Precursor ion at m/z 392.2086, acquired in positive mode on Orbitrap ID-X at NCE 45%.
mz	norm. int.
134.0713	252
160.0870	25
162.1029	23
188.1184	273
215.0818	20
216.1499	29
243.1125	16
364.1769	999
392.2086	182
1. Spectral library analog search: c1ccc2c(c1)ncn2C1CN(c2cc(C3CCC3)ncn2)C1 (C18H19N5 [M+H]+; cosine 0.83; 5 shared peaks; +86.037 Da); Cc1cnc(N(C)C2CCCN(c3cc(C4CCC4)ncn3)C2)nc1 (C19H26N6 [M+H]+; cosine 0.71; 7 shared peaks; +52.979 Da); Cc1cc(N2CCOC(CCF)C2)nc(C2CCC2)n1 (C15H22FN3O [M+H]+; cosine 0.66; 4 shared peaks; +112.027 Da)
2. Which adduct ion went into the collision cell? [M+H]+
3. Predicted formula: C22H25N5O2
4. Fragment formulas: 364.1769 C20H22N5O2+, 188.1184 C11H14N3+, 134.0713 C7H8N3+
5. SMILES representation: C1CC(c2cc(N3CCC(N4CC(=O)N(c5ccccc5)C4=O)CC3)ncn2)C1
